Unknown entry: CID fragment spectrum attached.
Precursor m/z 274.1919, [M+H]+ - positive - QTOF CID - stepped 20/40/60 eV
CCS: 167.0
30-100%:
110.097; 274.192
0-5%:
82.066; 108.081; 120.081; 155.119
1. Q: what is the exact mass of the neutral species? 273.1841
2. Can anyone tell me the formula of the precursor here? C16H24N3O+
3. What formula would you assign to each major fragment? 110.097 C7H12N+; 108.081 C7H10N+
4. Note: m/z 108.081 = C7H10N+
5. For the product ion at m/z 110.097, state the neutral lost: C9H12N2O
6. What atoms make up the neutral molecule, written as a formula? C16H23N3O
7. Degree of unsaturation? 7
8. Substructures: amide, tertiary amine, pyridine, pyrrolidine
9. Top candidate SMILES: C12(C(=O)NCCc3ncccc3C)CCCN1CCC2
